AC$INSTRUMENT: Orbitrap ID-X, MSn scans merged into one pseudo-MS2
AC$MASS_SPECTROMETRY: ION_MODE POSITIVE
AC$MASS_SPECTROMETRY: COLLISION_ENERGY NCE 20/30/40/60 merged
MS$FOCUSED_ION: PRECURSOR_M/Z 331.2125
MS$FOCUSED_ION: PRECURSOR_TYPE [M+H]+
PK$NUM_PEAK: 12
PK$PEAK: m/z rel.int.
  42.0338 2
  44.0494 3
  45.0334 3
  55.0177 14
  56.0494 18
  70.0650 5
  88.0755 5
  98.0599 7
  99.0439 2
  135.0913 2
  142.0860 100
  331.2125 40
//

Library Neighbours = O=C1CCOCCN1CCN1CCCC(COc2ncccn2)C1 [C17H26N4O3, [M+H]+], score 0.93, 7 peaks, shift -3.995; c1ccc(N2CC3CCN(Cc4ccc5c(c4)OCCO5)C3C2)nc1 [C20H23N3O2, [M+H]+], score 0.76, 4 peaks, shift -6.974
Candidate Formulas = C18H26N4O2 (-1.1 ppm), C13H26F4N4O (+2.9 ppm), C11H26N10S (-3.1 ppm); 12 CHNOPSFCl formulas within 5 ppm
Formula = C18H26N4O2
Fragments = 142.0860 C7H12NO2+, 56.0494 C3H6N+, 55.0177 C3H3O+
Rdbe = 8
Smiles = O=C1CCOCCN1CCN1CCC2CN(c3ccccn3)CC21
